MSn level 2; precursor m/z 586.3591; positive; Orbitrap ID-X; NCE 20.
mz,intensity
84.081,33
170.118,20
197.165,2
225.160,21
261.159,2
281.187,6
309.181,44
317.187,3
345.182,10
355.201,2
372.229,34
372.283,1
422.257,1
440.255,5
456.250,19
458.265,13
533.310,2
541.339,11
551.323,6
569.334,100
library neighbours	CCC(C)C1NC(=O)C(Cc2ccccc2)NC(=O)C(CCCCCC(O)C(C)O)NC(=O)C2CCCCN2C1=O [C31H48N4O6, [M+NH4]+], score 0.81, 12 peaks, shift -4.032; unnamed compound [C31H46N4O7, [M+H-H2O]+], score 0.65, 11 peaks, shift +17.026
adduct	[M+NH4]+
candidate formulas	C23H47F2N8O2PS (+0.8 ppm), C31H44N4O6 (-1.4 ppm), C27H40F4N8O (-1.5 ppm), C28H53FO6S2 (-2.6 ppm), C26H47ClF6N2O2 (+4.0 ppm); 118 CHNOPSFCl formulas within 5 ppm
formula	C31H44N4O6
class	Carboxylic acids and derivatives / Amino acids, peptides, and analogues
smiles	CC(C)CC1NC(=O)C(Cc2ccccc2)NC(=O)C(CCCCCC(=O)C2CO2)NC(=O)C2CCCCN2C1=O
